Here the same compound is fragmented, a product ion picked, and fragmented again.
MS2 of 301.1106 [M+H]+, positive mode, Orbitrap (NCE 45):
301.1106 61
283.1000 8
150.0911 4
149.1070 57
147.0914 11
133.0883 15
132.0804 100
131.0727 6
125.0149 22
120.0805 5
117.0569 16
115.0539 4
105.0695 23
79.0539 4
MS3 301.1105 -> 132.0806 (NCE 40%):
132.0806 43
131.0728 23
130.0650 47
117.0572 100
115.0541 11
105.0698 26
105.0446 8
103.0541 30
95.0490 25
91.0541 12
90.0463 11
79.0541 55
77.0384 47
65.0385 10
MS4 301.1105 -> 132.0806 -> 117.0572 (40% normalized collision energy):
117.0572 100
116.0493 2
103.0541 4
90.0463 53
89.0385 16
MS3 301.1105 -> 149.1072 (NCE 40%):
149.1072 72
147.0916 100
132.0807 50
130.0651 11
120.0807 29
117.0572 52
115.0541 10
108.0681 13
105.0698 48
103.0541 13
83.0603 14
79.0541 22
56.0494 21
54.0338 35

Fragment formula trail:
C17H18ClN2O+ -(C8H8ClNO)-> C9H10N+ -(CH3)-> C8H7N+
C17H18ClN2O+ -(C8H5ClO)-> C9H13N2+
Question: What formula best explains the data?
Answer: C17H17ClN2O
Question: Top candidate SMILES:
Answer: O=C(Cc1ccc(Cl)cc1)NCc1cncc(C2CC2)c1
Question: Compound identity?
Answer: 2-(4-chlorophenyl)-N-[(5-cyclopropylpyridin-3-yl)methyl]acetamide
